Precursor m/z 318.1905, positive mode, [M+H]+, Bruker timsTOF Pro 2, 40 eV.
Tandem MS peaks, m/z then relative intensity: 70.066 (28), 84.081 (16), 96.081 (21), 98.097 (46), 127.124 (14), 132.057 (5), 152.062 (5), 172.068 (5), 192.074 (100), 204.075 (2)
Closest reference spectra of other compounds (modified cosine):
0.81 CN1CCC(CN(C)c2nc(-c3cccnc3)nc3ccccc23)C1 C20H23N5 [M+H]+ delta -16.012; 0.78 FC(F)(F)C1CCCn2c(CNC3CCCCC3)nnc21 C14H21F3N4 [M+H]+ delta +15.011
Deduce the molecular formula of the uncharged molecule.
C14H22F3N5
Output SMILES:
N(Cc1nnc2n1CCCC2C(F)(F)F)C1CCN(C)CC1
